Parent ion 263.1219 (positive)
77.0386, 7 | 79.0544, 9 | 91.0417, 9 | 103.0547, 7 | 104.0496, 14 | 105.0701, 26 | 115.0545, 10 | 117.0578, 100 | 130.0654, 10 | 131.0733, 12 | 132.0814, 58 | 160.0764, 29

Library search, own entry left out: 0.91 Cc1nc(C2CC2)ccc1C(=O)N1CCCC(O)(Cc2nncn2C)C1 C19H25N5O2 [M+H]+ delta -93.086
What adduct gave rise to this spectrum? [M+H]+
Formulas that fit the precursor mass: C14H18N2OS (+2.4 ppm), C19H15F (-4.4 ppm), C8H18ClF3N4 (-9.9 ppm); 20 CHNOPSFCl formulas within 10 ppm
Candidate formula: C14H18N2OS
Identify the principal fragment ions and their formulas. 160.0764 C10H10NO+; 132.0814 C9H10N+; 131.0733 C9H9N+; 117.0578 C8H7N+; 104.0496 C7H6N+
Exam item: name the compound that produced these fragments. N-(prop-2-en-1-yl)-3-(thiomorpholine-4-carbonyl)aniline
Connectivity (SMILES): C=CCNc1cccc(C(=O)N2CCSCC2)c1
Instrument: Bruker timsTOF Pro 2
Collision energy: 40 eV
CCS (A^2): 161.7
